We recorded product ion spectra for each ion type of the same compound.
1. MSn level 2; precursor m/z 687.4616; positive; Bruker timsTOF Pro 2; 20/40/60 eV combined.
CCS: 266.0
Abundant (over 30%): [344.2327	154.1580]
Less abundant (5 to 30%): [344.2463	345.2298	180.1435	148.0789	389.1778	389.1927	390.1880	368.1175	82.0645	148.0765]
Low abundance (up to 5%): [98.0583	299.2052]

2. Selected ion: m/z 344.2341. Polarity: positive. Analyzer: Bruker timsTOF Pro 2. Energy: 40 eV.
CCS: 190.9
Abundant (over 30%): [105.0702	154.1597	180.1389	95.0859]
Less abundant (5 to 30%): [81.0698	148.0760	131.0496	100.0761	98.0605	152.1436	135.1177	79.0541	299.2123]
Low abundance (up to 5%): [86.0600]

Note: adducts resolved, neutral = 343.2272 from 687.4616 as [2M+H]+, 343.2268 from 344.2341 as [M+H]+.
Question: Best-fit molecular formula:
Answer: C20H29N3O2
Question: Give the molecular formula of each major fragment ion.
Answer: from the [M+H]+ precursor, 180.1389 C11H18NO+; 154.1597 C10H20N+; 105.0702 C8H9+; 95.0859 C7H11+; 81.0698 C6H9+
Question: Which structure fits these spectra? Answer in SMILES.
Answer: O=C(N)Cc1ccc(CNC(=O)N2CCCC(C3CCCC3)C2)cc1
Question: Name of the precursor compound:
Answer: N-{[4-(carbamoylmethyl)phenyl]methyl}-3-cyclopentylpiperidine-1-carboxamide
